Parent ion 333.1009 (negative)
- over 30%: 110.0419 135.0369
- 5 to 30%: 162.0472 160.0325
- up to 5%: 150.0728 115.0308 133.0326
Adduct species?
[M-H]-
What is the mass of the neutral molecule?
334.1077
Formulas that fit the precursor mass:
C15H15FN4O4 (+1.3 ppm), C9H19N8O2PS (-2.3 ppm), C12H22ClF3N2OS (-3.5 ppm), C17H18O7 (+8.8 ppm), C12H19FN4O4S (-8.8 ppm); 78 CHNOPSFCl formulas within 10 ppm
Candidate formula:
C15H15FN4O4
Elemental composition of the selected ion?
C15H14FN4O4-
Which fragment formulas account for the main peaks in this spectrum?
162.0472 C8H5FN3-; 160.0325 C8H3FN3-
Predicted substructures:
carboxylic acid; amide; benzene ring; morpholine; aryl fluoride
Candidate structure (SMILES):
c1(F)ccc(-n2ncc(C(=O)N3CCOC(CC(=O)O)C3)n2)cc1
MS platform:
Bruker timsTOF Pro 2
CE:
40 eV
CCS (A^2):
174.0
